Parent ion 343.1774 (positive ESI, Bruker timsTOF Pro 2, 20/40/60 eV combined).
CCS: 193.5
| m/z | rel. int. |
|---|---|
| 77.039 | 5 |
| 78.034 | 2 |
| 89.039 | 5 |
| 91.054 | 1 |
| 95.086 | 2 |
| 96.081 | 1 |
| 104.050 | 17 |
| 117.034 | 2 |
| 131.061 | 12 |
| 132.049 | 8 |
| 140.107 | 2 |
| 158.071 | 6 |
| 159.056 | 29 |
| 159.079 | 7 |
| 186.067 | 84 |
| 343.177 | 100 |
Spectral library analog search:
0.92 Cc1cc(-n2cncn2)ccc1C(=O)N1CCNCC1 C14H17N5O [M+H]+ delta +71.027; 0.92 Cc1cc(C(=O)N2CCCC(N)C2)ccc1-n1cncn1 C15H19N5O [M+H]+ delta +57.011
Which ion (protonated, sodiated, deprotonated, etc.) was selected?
[M+H]+
Molecule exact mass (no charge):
342.1692
Molecular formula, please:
C18H22N4O3
Which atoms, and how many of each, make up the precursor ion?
C18H23N4O3+
What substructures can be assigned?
carboxylic acid, amide, benzene ring
Best-matching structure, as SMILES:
Cc1cc(C(=O)N2CCCC(CC(=O)O)CC2)ccc1-n1cncn1
